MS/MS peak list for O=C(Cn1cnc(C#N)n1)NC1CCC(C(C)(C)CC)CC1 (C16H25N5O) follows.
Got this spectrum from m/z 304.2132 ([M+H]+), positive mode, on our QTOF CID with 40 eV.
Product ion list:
strong (>30%): 97.1019 [C7H13+] 95.0863 [C7H11+] 83.0863 [C6H11+] 81.0707 [C6H9+]
medium (5-30%): 210.1860 [C13H24NO+] 182.1916 [C12H24N+] 168.1761 [C11H22N+] 151.1491 [C11H19+] 111.1176 [C8H15+] 109.1018 [C8H13+] 98.0969 [C6H12N+] 79.0545 [C6H7+] 71.0862 [C5H11+]
weak (<5%): 304.2141 [C16H26N5O+] 152.0576 [C5H6N5O+] 123.0814 [C8H11O+] 93.0703 84.0813 [C5H10N+] 69.0702 [C5H9+] 67.0550 [C5H7+]
